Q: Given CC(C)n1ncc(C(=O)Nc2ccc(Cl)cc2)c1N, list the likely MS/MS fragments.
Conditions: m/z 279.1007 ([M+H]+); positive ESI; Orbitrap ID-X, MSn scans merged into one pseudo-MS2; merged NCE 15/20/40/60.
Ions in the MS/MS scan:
major, >30%: 279.1009 [C13H16ClN4O+] 110.0348 [C4H4N3O+] 54.0338
moderate, 5-30%: 237.0539 [C10H10ClN4O+] 152.0818 [C7H10N3O+] 134.0712 [C7H8N3+]
minor, <5%: 219.0433 [C10H8ClN4+]
